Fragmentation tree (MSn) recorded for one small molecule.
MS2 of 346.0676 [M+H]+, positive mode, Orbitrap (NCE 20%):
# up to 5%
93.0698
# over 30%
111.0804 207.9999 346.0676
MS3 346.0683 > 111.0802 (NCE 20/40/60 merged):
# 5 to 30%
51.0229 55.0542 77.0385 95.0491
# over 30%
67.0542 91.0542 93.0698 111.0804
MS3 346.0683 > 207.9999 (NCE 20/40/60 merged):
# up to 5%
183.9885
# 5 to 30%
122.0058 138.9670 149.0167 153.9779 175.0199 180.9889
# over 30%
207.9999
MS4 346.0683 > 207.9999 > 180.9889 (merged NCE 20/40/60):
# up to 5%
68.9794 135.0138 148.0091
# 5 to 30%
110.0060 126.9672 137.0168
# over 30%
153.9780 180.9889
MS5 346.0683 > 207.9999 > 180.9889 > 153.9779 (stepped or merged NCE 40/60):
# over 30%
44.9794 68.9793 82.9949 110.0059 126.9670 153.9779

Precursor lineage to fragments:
C16H16N3O2S2+ -(C9H5N3OS2)-> C7H11O+
C16H16N3O2S2+ -(C8H10O2)-> C8H6N3S2+ -(CHN)-> C7H5N2S2+ -(CHN)-> C6H4NS2+
formula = C16H15N3O2S2
smiles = O=C(Nc1nc2ccc3scnc3c2s1)C1OCC2CCCC21
